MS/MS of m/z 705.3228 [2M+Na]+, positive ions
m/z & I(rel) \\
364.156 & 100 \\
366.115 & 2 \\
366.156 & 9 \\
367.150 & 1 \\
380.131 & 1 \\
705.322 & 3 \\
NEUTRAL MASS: 341.1661
FORMULA: C17H27NO4S
FRAGMENTS: 364.156 C17H27NNaO4S+
RDBE: 5
INSTRUMENT: Bruker timsTOF Pro 2
COLLISION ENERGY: 20 eV
CCS: 270.6
